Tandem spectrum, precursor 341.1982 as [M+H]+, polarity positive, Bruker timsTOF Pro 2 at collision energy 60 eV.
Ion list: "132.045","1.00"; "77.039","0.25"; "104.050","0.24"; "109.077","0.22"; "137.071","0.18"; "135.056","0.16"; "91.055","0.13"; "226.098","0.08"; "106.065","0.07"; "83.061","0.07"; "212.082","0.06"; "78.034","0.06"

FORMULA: C19H24N4O2
SMILES: C1CCC(=O)N(Cc2cccc(NC(=O)c3cc(CC)nn3C)c2)C1
